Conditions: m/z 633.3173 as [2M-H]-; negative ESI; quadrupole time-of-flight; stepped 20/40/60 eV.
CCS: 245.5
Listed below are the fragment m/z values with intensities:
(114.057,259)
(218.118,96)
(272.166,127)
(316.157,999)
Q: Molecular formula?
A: C18H23NO4
Q: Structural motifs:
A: carboxylic acid; amide; methoxy; benzene ring; pyrrolidine
Q: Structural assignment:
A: COc1ccc2c(c1)CCCC2CC(=O)N1CCC(C(=O)O)C1
